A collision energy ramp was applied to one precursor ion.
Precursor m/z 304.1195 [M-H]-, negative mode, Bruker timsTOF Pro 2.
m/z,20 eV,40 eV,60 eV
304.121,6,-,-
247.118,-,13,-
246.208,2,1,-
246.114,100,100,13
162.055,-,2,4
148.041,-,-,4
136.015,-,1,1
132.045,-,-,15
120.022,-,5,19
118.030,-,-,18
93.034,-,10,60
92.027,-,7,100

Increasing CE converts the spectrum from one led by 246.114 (C14H16NO3-) to one led by 92.027 (C6H4O-).
1. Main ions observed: 246.114 C14H16NO3-; 132.045 C8H6NO-; 120.022 C7H4O2-; 118.030 C7H4NO-; 93.034 C6H5O-; 92.027 C6H4O-
2. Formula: C16H19NO5
3. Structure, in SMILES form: O=C(O)COc1ccc(C(=O)N2CCOCC3(CC3)C2)cc1
